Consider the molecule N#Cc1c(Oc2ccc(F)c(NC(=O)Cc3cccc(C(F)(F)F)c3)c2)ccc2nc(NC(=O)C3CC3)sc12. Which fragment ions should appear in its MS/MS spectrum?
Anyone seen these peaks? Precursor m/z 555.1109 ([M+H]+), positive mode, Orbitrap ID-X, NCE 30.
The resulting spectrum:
mass/charge;Height;assignment
69.0331;100;C4H5O+
159.0412;7;C8H6F3+
301.0558;57;C14H10FN4OS+
369.0821;16;
487.0847;18;C23H15F4N4O2S+
